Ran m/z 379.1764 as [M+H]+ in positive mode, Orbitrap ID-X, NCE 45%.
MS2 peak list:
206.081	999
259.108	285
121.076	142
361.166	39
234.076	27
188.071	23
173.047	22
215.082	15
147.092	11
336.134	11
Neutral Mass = 378.1692
Fragments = 361.166 C21H21N4O2+; 259.108 C14H15N2O3+; 121.076 C7H9N2+
Neutral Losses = H2O (water) to 361.166
Formula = C21H22N4O3
Groups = amide; methoxy; aniline nitrogen; benzene ring; pyridine; piperazine
Smiles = C(=O)(c1cc(OC)c2cc(OC)ccc2n1)N1CCN(c2ccccn2)CC1
